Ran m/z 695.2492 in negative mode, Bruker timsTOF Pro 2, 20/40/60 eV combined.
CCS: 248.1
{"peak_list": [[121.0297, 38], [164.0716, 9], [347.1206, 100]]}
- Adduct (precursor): [2M-H]-
- Assigned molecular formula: C18H18F2N2O3
- Fragment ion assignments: 164.0716 C9H10NO2-; 121.0297 C7H5O2-
- Proposed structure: O=C(NCC(F)(F)c1ccccc1)N1CCOc2cc(O)ccc2C1
